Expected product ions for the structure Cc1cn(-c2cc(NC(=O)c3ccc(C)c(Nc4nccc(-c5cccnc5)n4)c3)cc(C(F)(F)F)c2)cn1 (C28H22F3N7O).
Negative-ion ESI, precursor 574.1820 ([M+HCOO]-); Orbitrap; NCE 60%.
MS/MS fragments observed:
81.045 23 C4H5N2-
157.076 42
171.067 52
213.063 44
239.043 65
240.074 999
241.058 21
246.047 33
261.113 50 C16H13N4-
266.053 315
